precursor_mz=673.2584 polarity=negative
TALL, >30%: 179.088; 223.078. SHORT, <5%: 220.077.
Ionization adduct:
[2M-H]-
Give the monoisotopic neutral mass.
337.1326
Elemental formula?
C17H20FNO5
For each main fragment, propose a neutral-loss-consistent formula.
223.078 C12H12FO3-, 179.088 C11H12FO-
Structural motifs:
carboxylic acid, amide, benzene ring, morpholine, aryl fluoride
Proposed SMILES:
C1CC1COCc1cc(C(=O)N2CCOCC2C(=O)O)ccc1F
Instrument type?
Bruker timsTOF Pro 2
CE:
60 eV
Collision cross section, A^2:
245.4
